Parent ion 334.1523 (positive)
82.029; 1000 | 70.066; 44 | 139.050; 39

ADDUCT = [M+H]+
FORMULA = C15H19N5O4
PRECURSOR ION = C15H20N5O4+
FRAGMENTS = 139.050 C6H7N2O2+, 82.029 C4H4NO+, 70.066 C4H8N+
DIAGNOSTIC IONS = 70.066 = pyrrolinium (proline/pyrrolidine immonium)
GROUPS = amide; pyrrolidine; pyrimidine
SMILES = CCc1nc(C2CCCN2C(=O)Cn2ccc(=O)n(C)c2=O)no1
INSTRUMENT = Bruker timsTOF Pro 2
COLLISION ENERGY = 60 eV
